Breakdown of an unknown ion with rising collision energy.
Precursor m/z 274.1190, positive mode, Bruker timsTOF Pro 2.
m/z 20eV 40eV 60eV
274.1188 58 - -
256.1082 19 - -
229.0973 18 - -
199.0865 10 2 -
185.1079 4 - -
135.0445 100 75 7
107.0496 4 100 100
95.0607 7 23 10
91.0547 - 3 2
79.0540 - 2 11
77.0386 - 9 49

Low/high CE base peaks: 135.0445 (C8H7O2+) / 107.0496 (C7H7O+).
Adduct	[M+H]+
Formula	C14H15N3O3
Smiles	Cc1cnn(CC(=O)NCc2ccc(C(=O)O)cc2)c1
